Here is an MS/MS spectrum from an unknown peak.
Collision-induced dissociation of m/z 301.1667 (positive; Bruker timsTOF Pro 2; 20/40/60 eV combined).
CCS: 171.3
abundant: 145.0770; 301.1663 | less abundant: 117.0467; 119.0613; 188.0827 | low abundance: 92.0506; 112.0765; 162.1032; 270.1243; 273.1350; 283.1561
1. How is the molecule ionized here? [M+H]+
2. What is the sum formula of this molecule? C16H20N4O2
3. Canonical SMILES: CNC(=O)C1(C(=O)NCc2cn3c(C)cccc3n2)CCC1
